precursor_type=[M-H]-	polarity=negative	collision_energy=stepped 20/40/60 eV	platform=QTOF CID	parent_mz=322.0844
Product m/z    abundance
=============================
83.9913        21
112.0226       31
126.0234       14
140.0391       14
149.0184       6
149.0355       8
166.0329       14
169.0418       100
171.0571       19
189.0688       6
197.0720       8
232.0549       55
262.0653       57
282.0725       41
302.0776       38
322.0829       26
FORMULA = C12H16F3N3O2S
NAME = N-[1-(1,3-thiazol-2-yl)ethyl]-4-(2,2,2-trifluoroethyl)morpholine-3-carboxamide
SMILES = N(C(=O)C1COCCN1CC(F)(F)F)C(C)c1nccs1
